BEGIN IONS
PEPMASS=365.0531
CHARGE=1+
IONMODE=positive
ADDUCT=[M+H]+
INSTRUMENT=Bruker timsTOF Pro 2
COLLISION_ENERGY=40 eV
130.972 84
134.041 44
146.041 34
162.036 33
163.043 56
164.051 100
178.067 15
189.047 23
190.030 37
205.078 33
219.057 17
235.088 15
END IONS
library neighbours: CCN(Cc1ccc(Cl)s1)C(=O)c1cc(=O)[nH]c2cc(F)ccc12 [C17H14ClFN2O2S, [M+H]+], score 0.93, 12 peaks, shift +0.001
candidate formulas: C12H9ClF4N6O (-1.2 ppm), C17H14ClFN2O2S (+2.7 ppm), C9H11Cl2FN10O (-5.5 ppm), C10H14ClF4N4O2P (-5.7 ppm), C11H14Cl2F4N4O (-6.2 ppm); 159 CHNOPSFCl formulas within 10 ppm
formula: C17H14ClFN2O2S
precursor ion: C17H15ClFN2O2S+
groups: amide; benzene ring; pyridine; thiophene; aryl fluoride; aryl chloride
smiles: CCN(Cc1ccc(Cl)s1)C(=O)c1cc(=O)[nH]c2ccc(F)cc12
